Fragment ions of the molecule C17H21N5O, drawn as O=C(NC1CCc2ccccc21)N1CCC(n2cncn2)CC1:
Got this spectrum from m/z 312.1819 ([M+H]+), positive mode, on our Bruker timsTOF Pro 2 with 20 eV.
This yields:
84.081 [17] (C5H10N+)
117.070 [81] (C9H9+)
127.087 [9] (C6H11N2O+)
179.093 [77] (C8H11N4O+)
196.120 [100] (C8H14N5O+)
Ion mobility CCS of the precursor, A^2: 164.4
